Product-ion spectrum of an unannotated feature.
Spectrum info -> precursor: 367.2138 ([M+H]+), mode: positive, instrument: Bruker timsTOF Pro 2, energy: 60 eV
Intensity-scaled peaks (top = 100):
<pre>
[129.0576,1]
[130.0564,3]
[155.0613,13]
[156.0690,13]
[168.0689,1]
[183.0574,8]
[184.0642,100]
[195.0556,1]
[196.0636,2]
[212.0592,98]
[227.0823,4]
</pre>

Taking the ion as [M+H]+, the neutral mass is 367.2138 - 1.0073 = 366.2065 Da.
41 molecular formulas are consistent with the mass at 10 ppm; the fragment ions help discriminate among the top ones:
C21H26N4O2 +2.6 ppm, 95%
C16H27ClN8 +4.9 ppm, 52%
C14H23FN10O +6.8 ppm, 54%
C14H31FN6S2 +8.1 ppm, 44%
m/z 212.0592: C12H8N2O2+ (C21H26N4O2); unassigned (C14H23FN10O).
Going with C21H26N4O2 here - most fragments fit it, +2.6 ppm off, RDBE 11.
Here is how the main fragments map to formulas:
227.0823 C13H11N2O2+, loss of C8H16N2
212.0592 C12H8N2O2+, loss of C9H19N2
184.0642 C11H8N2O+, loss of C10H19N2O
183.0574 C11H7N2O+, loss of C10H20N2O
156.0690 C10H8N2+, loss of C11H19N2O2
155.0613 C10H7N2+, loss of C11H20N2O2
Structure: COc1ccccc1Nc1ncccc1C(=O)N1CCCN(C2CC2)CC1 (C21H26N4O2).
